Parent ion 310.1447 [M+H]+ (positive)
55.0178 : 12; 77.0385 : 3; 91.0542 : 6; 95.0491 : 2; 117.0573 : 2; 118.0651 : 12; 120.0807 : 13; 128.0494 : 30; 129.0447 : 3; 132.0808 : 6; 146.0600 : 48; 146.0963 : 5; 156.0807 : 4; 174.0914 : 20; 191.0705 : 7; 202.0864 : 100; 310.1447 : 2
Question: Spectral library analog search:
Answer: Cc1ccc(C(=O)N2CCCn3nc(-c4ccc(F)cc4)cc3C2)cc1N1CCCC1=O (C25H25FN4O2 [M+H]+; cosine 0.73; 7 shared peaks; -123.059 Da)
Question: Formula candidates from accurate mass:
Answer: C10H21FN5O3P (+2.6 ppm), C9H20FN7O2S (-2.9 ppm), C19H19NO3 (+3.0 ppm), C9H17F2N7O3 (+4.3 ppm), C13H21F2NO5 (-4.4 ppm); 15 CHNOPSFCl formulas within 5 ppm
Question: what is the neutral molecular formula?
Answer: C19H19NO3
Question: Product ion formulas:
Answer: 202.0864 C12H12NO2+, 191.0705 C11H11O3+, 174.0914 C11H12NO+, 146.0600 C9H8NO+, 128.0494 C9H6N+, 120.0807 C8H10N+, 118.0651 C8H8N+, 55.0178 C3H3O+
Question: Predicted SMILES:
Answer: Cc1ccc(OC(=O)CCC(=O)N2CCc3ccccc32)cc1
Question: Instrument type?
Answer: Orbitrap ID-X, MSn scans merged into one pseudo-MS2
Question: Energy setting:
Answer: NCE 15/20/40/60 merged
